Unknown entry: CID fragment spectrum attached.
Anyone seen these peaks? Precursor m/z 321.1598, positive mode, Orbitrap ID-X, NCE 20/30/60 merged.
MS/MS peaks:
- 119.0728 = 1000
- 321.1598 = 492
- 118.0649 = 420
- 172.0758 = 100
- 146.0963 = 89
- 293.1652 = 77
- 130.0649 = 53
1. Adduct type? [M+H]+
2. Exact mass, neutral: 320.1525
3. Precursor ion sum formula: C20H21N2O2+
4. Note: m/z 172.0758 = C11H10NO+
5. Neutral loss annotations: CO (carbon monoxide) to 293.1652
6. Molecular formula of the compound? C20H20N2O2
7. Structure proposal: CCc1ccccc1N1C(=O)CC(N2CCc3ccccc32)C1=O
